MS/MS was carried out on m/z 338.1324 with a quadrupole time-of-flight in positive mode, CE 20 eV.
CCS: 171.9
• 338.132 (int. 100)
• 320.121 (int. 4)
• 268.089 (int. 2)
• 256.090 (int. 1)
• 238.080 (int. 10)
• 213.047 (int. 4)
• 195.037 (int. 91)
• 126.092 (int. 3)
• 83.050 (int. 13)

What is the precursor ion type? [M+H]+
Neutral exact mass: 337.1238
Possible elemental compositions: C16H17F2N3O3 (+3.9 ppm), C17H24NO2PS (-4.2 ppm), C10H19N5O8 (+5.2 ppm); 58 CHNOPSFCl formulas within 10 ppm
Which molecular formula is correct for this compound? C16H17F2N3O3
Detected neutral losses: H2O (water) to 320.121
Compound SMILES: O=C(c1cccc2[nH]c(C(F)F)nc12)N1CCOC2(CCOC2)C1
What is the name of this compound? 9-[2-(difluoromethyl)-1H-1,3-benzodiazole-4-carbonyl]-2,6-dioxa-9-azaspiro[4.5]decane
